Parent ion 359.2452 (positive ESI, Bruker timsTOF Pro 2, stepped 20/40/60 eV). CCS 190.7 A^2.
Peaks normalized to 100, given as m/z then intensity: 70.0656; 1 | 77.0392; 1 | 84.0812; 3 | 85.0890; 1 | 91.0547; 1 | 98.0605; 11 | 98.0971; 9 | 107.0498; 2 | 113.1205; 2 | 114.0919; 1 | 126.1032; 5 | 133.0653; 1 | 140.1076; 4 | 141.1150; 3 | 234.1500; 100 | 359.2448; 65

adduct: [M+H]+
formula: C20H30N4O2
groups: tertiary amine, benzene ring, morpholine
smiles: CC(C)c1nnc(CN2CC(COc3ccccc3)OC(C)(C)C2)n1C
name: 2,2-dimethyl-4-{[4-methyl-5-(propan-2-yl)-4H-1,2,4-triazol-3-yl]methyl}-6-(phenoxymethyl)morpholine
